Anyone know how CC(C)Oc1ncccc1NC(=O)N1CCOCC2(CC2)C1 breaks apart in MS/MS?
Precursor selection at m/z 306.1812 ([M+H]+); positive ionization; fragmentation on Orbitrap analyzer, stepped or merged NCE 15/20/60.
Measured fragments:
42.034 3
44.050 7
67.054 13
70.029 7
81.045 4
84.081 4
85.065 3
100.076 7
109.040 8
128.107 100
137.035 54
154.086 2
264.134 17
306.182 4
